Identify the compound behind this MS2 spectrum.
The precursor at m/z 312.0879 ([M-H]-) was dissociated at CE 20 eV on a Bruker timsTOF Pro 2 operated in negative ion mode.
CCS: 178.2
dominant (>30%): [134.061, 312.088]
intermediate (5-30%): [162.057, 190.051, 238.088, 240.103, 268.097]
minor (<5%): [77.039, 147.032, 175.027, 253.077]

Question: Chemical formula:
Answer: C17H15NO5
Question: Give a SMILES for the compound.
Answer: c12cc(CN(C)C(=O)c3cccc(C(=O)O)c3)ccc1OCO2
